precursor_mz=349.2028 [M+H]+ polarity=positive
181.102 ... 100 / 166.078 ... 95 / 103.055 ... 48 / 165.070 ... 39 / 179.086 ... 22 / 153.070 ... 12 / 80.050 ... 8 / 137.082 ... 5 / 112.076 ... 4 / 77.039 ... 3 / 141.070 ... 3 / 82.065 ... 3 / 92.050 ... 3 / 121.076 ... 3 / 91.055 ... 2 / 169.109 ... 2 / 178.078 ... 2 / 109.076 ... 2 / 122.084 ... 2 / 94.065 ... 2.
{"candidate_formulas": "C21H24N4O (+1.5 ppm), C16H24F4N4 (+5.2 ppm), C15H29ClN4O3 (+7.8 ppm); 35 CHNOPSFCl formulas within 10 ppm", "formula": "C21H24N4O", "smiles": "COC1CN(CC(c2ccccc2)c2ccccc2)CC1c1c[nH]nn1", "instrument": "Bruker timsTOF Pro 2", "collision_energy": "40 eV", "ccs": "187.0"}
